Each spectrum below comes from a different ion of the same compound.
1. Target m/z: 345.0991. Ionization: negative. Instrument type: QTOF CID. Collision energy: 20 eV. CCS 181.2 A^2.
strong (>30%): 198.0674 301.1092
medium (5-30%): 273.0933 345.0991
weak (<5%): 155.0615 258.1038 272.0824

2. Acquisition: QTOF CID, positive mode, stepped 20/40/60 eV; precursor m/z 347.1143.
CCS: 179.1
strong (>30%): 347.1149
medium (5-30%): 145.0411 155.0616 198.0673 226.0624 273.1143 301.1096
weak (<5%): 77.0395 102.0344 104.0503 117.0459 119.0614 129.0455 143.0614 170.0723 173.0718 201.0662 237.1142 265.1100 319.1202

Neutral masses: 346.1064 from 345.0991 as [M-H]-; 346.1070 from 347.1143 as [M+H]+.
1. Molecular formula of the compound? C19H14N4O3
2. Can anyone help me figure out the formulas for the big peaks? from the [M+H]+ precursor, 301.1096 C18H13N4O+, 273.1143 C17H13N4+, 77.0395 C6H5+
3. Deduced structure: O=C(O)CCc1nc2ccccc2c2nc(=O)c(-c3ccccc3)nn12
